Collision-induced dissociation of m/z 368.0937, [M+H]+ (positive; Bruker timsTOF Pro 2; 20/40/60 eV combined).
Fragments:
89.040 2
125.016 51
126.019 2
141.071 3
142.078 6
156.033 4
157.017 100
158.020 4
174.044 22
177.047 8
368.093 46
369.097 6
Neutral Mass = 367.0854
Fragments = 177.047 C11H10Cl+, 174.044 C6H9ClN3O+, 157.017 C6H6ClN2O+, 142.078 C11H10+, 125.016 C7H6Cl+
Diagnostic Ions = 125.016 = chlorobenzyl
Formula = C17H19Cl2N3O2
Smiles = Cc1c(Cl)c(C(=O)NC2(Cc3ccc(Cl)cc3)CCOC2)nn1C
